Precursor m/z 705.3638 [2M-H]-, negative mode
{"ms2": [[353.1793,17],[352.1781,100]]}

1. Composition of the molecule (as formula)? C19H23N5O2
2. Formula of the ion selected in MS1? C38H45N10O4-
3. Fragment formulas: 352.1781 C19H22N5O2-
4. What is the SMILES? O=c1[nH]c(NCC(O)C2CCCCC2)nc2c1cnn2-c1ccccc1
5. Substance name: 6-[(2-cyclohexyl-2-hydroxyethyl)amino]-1-phenyl-1H,4H,5H-pyrazolo[3,4-d]pyrimidin-4-one
6. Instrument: Bruker timsTOF Pro 2
7. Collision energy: 40 eV
8. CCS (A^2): 272.4
